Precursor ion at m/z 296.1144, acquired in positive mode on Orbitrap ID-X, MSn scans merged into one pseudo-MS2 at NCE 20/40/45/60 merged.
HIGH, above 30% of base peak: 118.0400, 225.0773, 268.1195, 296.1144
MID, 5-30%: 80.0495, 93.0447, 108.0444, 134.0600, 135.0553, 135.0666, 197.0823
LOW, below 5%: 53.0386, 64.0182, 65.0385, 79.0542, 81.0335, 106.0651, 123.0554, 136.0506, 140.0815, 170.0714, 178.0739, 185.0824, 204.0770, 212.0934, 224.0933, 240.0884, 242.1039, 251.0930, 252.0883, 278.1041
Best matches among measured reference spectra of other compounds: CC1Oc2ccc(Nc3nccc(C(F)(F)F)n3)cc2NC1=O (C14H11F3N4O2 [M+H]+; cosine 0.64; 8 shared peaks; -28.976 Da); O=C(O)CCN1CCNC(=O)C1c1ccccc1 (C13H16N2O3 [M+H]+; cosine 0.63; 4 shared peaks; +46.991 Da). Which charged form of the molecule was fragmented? [M+H]+. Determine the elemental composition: C15H13N5O2. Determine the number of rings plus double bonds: 12. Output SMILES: c12ccc(Nc3ncnc4[nH]ccc34)cc1NC(=O)C(C)O2.
